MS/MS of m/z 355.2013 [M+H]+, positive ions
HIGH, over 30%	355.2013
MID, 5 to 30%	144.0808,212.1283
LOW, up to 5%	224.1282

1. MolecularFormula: C21H26N2O3
2. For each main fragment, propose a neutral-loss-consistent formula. 224.1282 C12H18NO3+, 212.1283 C11H18NO3+, 144.0808 C10H10N+
3. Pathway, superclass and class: Alkaloids / Tryptophan alkaloids / Yohimbine-like alkaloids
4. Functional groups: ester; alcohol; methoxy; tertiary amine; benzene ring; indole; piperidine
5. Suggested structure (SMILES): c12ccccc1c1c([nH]2)C2CC3C(CCC(O)C3C(=O)OC)CN2CC1
6. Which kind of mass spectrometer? Orbitrap ID-X
7. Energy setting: NCE 20%
